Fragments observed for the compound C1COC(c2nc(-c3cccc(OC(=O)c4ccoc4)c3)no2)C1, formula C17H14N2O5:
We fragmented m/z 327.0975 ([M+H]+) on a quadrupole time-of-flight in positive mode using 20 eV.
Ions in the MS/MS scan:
# s, above 30% of base peak
71.0494 [C4H7O+]
# m, 5-30%
95.0128 [C5H3O2+]	229.0617 [C12H9N2O3+]
# w, below 5%
327.0968 [C17H15N2O5+]
CCS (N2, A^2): 179.0
